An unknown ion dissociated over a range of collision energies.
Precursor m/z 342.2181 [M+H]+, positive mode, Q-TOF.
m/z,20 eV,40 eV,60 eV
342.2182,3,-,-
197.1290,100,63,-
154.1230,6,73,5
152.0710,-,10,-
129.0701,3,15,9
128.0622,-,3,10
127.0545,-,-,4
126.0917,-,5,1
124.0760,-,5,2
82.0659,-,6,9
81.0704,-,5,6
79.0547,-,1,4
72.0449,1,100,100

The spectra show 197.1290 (C10H17N2O2+) as the strongest signal at low energy, with 72.0449 (C3H6NO+) taking its place at high energy.
fragments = 197.1290 C10H17N2O2+; 154.1230 C9H16NO+; 129.0701 C10H9+; 128.0622 C10H8+; 72.0449 C3H6NO+
formula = C20H27N3O2
smiles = CN(C)C(=O)CC1CCN(C(=O)NC2C3Cc4ccccc4C32)CC1
